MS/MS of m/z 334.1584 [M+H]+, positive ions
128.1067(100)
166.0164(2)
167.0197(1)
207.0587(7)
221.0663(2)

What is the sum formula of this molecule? C17H23N3O2S. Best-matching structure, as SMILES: c1cc(OC)ccc1-c1cnc(SCCNC(=O)C(C)(C)C)[nH]1. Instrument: Orbitrap ID-X. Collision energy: NCE 30%.
